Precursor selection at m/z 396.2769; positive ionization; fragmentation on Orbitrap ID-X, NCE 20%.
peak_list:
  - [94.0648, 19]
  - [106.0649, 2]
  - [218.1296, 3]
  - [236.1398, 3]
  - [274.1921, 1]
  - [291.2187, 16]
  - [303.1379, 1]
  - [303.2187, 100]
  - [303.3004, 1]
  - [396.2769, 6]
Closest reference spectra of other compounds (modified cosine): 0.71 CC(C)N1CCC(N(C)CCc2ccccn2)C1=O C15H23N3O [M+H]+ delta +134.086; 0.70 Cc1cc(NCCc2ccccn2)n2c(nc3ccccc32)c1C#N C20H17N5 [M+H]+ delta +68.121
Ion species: [M+H]+
Elemental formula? C23H33N5O
Determine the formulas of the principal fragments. 303.2187 C17H27N4O+, 291.2187 C16H27N4O+, 218.1296 C12H16N3O+, 94.0648 C6H8N+
Structure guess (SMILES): C1CCN(C(=O)c2nn(CCC)c3c2CC(NCCc2ccncc2)CC3)CC1
